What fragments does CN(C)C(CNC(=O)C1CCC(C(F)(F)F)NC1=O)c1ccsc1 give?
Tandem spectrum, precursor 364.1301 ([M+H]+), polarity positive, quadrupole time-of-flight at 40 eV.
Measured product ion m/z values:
abundant (above 30% of base peak):
126.038, 301.062
less abundant (5-30%):
99.027, 109.011, 123.042, 130.047, 136.022, 150.053, 152.017, 166.048, 194.043, 273.068
low abundance (below 5%):
93.058, 97.011, 103.036, 124.022, 138.053, 175.045, 256.041, 319.073
